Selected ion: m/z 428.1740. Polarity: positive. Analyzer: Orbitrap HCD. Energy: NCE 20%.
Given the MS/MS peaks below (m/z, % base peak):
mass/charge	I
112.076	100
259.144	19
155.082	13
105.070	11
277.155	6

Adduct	[M+H]+
Formula	C23H26ClN3O3
Rdbe	12
Class	Organoheterocyclic compounds / Benzoxazines
Groups	amide, urea, benzene ring, piperidine, aryl chloride
Name	1-(6-CHLORO-3,4-DIHYDRO-2H-1,4-BENZOXAZINE-4-CARBONYL)-N-(1-PHENYLETHYL)PIPERIDINE-4-CARBOXAMIDE
Smiles	CC(NC(=O)C1CCN(C(=O)N2CCOc3ccc(Cl)cc32)CC1)c1ccccc1
